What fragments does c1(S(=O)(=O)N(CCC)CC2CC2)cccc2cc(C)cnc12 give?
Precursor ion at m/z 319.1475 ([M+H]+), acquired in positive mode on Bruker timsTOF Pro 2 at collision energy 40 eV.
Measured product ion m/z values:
265.1005 46
206.0277 187
191.0406 97
190.0326 69
174.0378 128
142.0660 999
115.0550 181
Collision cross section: 173.3
